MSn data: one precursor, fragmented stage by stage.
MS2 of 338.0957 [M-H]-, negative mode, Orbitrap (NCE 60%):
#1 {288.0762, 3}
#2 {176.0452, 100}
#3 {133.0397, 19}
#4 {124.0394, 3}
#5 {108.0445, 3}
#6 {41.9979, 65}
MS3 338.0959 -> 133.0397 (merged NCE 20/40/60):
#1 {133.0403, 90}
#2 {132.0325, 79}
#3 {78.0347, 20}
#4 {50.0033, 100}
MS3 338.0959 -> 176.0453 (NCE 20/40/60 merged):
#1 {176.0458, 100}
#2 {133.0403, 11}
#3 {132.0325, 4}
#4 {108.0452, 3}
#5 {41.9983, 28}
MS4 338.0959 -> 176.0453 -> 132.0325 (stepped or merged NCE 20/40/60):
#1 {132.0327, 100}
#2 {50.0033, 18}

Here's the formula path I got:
C18H16N3O2S- -(C11H11NOS)-> C7H5N2O-
Formula: C18H17N3O2S
Smiles: Cc1ccc(-c2nc(NC(=O)c3ccc(=O)n(C)c3)sc2C)cc1
